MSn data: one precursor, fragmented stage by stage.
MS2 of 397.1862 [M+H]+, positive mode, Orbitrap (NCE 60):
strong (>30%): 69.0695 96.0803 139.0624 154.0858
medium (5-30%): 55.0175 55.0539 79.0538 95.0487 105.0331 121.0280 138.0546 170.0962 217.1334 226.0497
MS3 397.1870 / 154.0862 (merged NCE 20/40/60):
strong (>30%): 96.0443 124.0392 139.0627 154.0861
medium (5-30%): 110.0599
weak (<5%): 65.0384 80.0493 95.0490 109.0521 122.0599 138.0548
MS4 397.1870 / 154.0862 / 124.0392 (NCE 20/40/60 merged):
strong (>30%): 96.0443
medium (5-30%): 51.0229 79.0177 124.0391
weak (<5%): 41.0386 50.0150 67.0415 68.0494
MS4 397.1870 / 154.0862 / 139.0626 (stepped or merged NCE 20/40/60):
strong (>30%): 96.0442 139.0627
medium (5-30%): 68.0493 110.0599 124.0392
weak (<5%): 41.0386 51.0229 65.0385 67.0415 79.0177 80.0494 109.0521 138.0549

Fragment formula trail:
C21H25N4O4+, minus C13H13N3O2 gives C8H12NO2+, minus C2H6 gives C6H6NO2+
C21H25N4O4+, minus C13H13N3O2 gives C8H12NO2+, minus CH3 gives C7H9NO2+
Formula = C21H24N4O4
Smiles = COc1ccc(OC)c(NC(=O)CCCCCn2nnc3ccccc3c2=O)c1
